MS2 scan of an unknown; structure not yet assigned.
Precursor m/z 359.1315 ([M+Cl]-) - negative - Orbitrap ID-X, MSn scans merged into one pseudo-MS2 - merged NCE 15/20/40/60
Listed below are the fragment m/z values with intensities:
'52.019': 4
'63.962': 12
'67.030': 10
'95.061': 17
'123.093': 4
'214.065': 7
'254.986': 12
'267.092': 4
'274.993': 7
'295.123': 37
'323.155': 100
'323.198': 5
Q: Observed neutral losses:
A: ClH (hydrogen chloride) to 323.155
Q: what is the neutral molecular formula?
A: C15H24N4O2S
Q: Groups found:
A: secondary amine, sulfonamide, pyrrolidine, pyrazole
Q: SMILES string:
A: C12(CCC1)NCCC2NS(=O)(=O)c1ccnn1CC1CCC1
